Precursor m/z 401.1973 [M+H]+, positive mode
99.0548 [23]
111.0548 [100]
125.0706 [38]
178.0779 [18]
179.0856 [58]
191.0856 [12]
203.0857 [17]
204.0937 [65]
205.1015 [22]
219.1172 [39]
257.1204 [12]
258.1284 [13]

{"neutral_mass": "400.1899", "formula": "C24H24N4O2", "fragments": "258.1284 C19H16N+; 219.1172 C17H15+; 205.1015 C16H13+; 204.0937 C16H12+; 203.0857 C16H11+; 179.0856 C14H11+; 178.0779 C14H10+; 99.0548 C4H7N2O+", "smiles": "c12n[nH]c(C)c1C(c1cc(CO)cc(-c3ccccc3)c1)(C(C)C)C(C#N)=C(N)O2", "name": "SHIN1", "instrument": "Orbitrap ID-X", "collision_energy": "60% (normalized)"}
